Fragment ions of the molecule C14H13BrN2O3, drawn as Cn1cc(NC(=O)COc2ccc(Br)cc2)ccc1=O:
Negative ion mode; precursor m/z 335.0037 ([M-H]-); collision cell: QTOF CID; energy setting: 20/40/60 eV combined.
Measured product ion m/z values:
78.920 = 72 (Br-)
170.945 = 100 (C6H4BrO-)
276.998 = 79 (C12H10BrN2O-)
335.004 = 23 (C14H12BrN2O3-)
